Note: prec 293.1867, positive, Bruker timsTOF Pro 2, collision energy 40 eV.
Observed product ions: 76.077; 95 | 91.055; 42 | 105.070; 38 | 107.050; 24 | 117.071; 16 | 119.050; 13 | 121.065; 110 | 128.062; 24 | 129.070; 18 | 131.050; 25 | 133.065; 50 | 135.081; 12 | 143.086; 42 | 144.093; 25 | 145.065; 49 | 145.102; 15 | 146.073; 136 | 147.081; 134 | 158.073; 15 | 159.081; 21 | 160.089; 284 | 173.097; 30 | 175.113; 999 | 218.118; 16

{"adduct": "[M+H]+", "formula": "C16H24N2O3", "smiles": "O=C(NCC1CCCc2cc(OC)ccc21)NC(C)CO", "name": "3-(1-hydroxypropan-2-yl)-1-[(6-methoxy-1,2,3,4-tetrahydronaphthalen-1-yl)methyl]urea"}
